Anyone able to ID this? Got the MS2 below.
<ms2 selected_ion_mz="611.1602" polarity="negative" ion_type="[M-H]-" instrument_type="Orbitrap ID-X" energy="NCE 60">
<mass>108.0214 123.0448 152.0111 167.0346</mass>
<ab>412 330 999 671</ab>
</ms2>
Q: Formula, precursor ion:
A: C27H31O16-
Q: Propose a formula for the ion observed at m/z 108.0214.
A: C6H4O2-
Q: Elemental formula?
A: C27H32O16
Q: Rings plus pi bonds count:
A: 12
Q: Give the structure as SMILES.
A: COc1cc(C(=O)OCC2(O)COC(OC3C(Oc4ccc(C(=O)O)cc4OC)OC(CO)C(O)C3O)C2O)ccc1O
